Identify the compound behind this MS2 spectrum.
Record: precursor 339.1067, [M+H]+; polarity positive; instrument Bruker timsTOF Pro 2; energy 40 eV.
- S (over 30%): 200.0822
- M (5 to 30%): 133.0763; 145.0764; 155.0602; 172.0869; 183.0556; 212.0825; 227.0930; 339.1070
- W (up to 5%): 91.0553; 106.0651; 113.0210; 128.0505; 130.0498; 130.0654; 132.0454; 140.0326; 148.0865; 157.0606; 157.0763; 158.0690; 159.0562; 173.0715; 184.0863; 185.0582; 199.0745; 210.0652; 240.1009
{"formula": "C15H13F3N4O2", "smiles": "Cc1ccccc1-n1ncc2c(=O)n(CC(O)C(F)(F)F)cnc21"}
